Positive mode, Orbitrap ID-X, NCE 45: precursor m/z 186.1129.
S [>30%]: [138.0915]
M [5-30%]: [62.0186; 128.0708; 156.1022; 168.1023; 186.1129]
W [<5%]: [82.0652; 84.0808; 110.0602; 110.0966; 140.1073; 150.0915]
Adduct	[M+H]+
Neutral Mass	185.1052
Precursor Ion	C9H16NO3+
Fragments	156.1022 C8H14NO2+; 138.0915 C8H12NO+; 128.0708 C6H10NO2+
Neutral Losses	CH2O (formaldehyde) to 156.1022
Diagnostic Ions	84.0808 = tetrahydropyridinium (piperidine type)
Formula	C9H15NO3
Rdbe	3
Class	Quinuclidones
Groups	ketone, alcohol, tertiary amine, piperidine
Smiles	O=C1C2CCN(CC2)C1(CO)CO
Name	prima-1
